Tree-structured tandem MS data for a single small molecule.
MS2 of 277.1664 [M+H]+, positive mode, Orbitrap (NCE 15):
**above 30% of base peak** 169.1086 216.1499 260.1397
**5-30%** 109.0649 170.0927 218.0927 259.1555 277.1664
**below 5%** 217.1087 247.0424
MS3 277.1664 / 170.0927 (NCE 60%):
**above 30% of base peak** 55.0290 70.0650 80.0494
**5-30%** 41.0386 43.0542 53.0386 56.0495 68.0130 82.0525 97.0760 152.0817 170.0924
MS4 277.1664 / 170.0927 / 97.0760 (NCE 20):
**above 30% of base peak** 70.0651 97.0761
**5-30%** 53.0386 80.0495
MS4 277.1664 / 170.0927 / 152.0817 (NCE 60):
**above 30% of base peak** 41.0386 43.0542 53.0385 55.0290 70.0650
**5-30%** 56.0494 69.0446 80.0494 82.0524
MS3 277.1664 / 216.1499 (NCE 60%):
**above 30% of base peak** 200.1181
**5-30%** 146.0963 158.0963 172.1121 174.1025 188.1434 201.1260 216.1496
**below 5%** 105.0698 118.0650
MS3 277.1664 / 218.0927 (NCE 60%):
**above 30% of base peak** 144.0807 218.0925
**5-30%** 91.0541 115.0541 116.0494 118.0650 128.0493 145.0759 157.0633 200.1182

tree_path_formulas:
C14H21N4O2+, minus CH3NO2 gives C13H18N3+
C14H21N4O2+, minus C3H9N gives C11H12N3O2+
FORMULA: C14H20N4O2
SMILES: C(CCC#CC)C(=O)Nc1c(C(N)=O)n[nH]c1C(C)C
